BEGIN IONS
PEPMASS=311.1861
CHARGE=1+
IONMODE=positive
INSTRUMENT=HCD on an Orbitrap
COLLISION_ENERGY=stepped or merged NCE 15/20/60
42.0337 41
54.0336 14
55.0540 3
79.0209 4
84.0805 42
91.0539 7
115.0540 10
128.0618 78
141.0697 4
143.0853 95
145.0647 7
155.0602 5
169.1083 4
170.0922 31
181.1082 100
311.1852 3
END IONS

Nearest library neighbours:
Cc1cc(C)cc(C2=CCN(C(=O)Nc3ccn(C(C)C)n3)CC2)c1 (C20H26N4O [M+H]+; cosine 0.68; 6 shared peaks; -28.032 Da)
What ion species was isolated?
[M+H]+
Top-ranked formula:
C18H22N4O
Determine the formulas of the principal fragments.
181.1082 C8H13N4O+; 169.1083 C7H13N4O+; 143.0853 C11H11+; 128.0618 C10H8+; 115.0540 C9H7+; 84.0805 C5H10N+; 54.0336 C3H4N+; 42.0337 C2H4N+
Which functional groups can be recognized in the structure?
amide; benzene ring
Which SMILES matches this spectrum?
Cc1c(C(=O)N2CC=C(c3ccccc3)CC2)nnn1C(C)C
